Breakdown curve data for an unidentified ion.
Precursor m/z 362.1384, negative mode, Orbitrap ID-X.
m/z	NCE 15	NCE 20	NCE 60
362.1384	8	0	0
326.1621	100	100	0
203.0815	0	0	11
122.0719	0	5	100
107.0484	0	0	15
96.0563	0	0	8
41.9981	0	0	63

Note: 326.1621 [C17H20N5O2-] is the top peak at low CE, replaced by 122.0719 [C6H8N3-] once the energy is high.
1. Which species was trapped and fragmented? [M+Cl]-
2. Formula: C17H21N5O2
3. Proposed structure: CCc1nc(C(C)NC(=O)c2ccc3c(c2)CCN3C(C)=O)n[nH]1
4. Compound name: 1-acetyl-N-[1-(5-ethyl-1H-1,2,4-triazol-3-yl)ethyl]-2,3-dihydro-1H-indole-5-carboxamide
